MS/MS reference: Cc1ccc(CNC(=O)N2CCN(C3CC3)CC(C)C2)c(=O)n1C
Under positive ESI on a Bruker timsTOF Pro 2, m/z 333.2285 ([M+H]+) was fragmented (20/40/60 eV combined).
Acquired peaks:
84.0808 / 0.04 = C5H10N+, 106.0651 / 0.03 = C7H8N+, 108.0811 / 0.10 = C7H10N+, 136.0762 / 1.00 = C8H10NO+, 139.0869 / 0.02 = C7H11N2O+, 155.1547 / 0.58 = C9H19N2+, 179.0822 / 0.11 = C9H11N2O2+, 333.2294 / 0.08 = C18H29N4O2+
